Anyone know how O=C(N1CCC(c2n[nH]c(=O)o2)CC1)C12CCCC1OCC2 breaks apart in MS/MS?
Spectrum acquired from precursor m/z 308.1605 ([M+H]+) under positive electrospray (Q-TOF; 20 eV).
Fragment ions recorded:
- small peaks, ≤ 5 %: 93.071 [C7H9+] 153.067 [C7H9N2O2+]
- mid-size peaks, 5–30 %: 83.086 [C6H11+] 170.094 [C7H12N3O2+] 196.073 [C8H10N3O3+] 290.151 [C15H20N3O3+]
- big peaks, > 30 %: 111.081 [C7H11O+] 139.076 [C8H11O2+] 308.160 [C15H22N3O4+]
